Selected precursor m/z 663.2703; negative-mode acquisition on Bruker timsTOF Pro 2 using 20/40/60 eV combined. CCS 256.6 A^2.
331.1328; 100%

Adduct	[2M-H]-
Formula	C18H16N6O
Fragments	331.1328 C18H15N6O-
